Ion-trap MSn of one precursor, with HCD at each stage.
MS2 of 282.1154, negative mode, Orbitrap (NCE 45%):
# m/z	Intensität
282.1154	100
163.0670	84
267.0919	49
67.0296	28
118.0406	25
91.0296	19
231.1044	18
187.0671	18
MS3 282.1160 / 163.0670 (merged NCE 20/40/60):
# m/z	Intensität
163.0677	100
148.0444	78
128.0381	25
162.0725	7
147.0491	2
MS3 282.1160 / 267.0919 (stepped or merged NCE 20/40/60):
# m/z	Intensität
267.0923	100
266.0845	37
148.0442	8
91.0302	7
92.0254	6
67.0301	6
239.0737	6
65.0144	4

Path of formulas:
C15H13FN5-, minus CH3 gives C14H10FN5-
Which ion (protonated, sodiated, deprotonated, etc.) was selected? [M-H]-
Neutral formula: C15H14FN5
What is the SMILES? CCc1cc(Nc2cc(-n3ccnc3)ncn2)ccc1F
